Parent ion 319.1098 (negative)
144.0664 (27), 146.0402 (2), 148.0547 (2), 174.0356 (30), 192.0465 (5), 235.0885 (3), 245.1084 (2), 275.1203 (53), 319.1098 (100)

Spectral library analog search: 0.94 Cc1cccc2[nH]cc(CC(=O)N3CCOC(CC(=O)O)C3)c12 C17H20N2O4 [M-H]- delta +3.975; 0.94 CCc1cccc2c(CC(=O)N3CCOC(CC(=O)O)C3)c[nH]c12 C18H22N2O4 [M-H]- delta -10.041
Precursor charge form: [M-H]-
What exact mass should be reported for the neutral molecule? 320.1172
Possible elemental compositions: C16H17FN2O4 (-0.5 ppm), C9H14F6N6 (-4.2 ppm), C14H17ClN6O (+5.7 ppm), C14H14F2N6O (-8.2 ppm), C8H22ClFN6O2S (-8.4 ppm); 59 CHNOPSFCl formulas within 10 ppm
Neutral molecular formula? C16H17FN2O4
Parent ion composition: C16H16FN2O4-
Formula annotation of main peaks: 275.1203 C15H16FN2O2-; 174.0356 C10H5FNO-; 144.0664 C6H10NO3-
In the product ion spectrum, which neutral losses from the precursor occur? CO2 (carbon dioxide) to 275.1203
What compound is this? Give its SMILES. O=C(O)CC1CN(C(=O)Cc2c[nH]c3cc(F)ccc23)CCO1
Instrument: Bruker timsTOF Pro 2
Which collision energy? 20 eV
Collision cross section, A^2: 176.0
